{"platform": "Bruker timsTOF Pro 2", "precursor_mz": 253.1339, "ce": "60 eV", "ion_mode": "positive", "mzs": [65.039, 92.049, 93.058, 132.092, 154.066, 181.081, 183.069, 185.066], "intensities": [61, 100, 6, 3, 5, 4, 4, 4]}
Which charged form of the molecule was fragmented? [M+H-H2O]+. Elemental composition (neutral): C16H18N2O2. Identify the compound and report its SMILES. c1cc(C(=O)NCc2ccccn2)ccc1OC(C)C.
